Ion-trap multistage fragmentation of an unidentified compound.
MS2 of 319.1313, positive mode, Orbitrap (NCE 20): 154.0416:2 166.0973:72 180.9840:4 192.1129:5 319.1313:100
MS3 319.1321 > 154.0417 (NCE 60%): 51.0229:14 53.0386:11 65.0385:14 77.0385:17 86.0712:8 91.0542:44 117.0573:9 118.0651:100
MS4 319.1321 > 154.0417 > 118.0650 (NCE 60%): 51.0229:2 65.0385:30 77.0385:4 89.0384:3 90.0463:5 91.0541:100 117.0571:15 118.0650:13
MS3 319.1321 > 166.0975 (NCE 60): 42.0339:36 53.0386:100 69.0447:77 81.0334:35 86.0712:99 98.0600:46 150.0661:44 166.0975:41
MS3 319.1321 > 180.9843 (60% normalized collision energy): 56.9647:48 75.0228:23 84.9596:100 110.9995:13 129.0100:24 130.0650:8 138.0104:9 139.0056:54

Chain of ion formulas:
C16H20ClN4O+ -(C8H11N3O)-> C8H9ClN+ -(ClH)-> C8H8N+
C16H20ClN4O+ -(C8H8ClN)-> C8H12N3O+
Which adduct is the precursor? [M+H]+. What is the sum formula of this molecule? C16H19ClN4O. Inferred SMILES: CCc1cc(=O)nc(N2CCN(c3ccccc3Cl)CC2)[nH]1.
